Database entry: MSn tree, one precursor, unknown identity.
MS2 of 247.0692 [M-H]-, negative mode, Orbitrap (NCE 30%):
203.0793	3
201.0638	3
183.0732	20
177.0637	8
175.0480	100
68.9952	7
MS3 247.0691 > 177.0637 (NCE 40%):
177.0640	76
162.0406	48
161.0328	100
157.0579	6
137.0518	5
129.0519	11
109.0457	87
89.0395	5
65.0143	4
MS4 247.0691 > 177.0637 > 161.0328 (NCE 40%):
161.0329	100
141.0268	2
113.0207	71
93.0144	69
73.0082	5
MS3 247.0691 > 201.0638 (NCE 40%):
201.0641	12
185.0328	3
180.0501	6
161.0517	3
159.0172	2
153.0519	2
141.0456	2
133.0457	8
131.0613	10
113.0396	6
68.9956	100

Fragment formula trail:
C10H10F3N2O2- -(C3H2O2)-> C7H8F3N2- -(CH4)-> C6H4F3N2-
C10H10F3N2O2- -(CH2O2)-> C9H8F3N2-
So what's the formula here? C10H11F3N2O2. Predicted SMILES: CC(C(=O)O)n1nc(C(F)(F)F)cc1C1CC1.
